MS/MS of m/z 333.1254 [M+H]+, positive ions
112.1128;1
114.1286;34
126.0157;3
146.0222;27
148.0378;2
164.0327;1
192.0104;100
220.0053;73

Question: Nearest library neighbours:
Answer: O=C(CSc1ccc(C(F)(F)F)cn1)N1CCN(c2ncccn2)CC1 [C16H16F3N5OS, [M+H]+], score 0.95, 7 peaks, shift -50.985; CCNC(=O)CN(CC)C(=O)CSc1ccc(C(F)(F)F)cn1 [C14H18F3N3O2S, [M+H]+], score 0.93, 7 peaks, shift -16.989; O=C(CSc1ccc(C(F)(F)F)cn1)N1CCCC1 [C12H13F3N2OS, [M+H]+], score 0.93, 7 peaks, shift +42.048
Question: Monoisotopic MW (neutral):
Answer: 332.1170
Question: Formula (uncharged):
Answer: C15H19F3N2OS
Question: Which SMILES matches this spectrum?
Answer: C(Sc1ccc(C(F)(F)F)cn1)C(=O)N1CC(C)CC(C)C1
Question: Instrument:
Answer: Bruker timsTOF Pro 2
Question: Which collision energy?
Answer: 20/40/60 eV combined
